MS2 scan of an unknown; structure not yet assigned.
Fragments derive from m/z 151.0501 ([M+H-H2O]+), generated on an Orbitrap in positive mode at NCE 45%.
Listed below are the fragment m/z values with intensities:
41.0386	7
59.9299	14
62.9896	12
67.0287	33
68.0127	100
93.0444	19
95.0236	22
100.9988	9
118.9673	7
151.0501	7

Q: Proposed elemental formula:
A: C7H8N2O3
Q: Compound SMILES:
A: O=C(O)c1cc2n(n1)CCCO2
Q: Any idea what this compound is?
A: 6,7-dihydro-5H-pyrazolo[5,1-b][1,3]oxazine-2-carboxylic acid
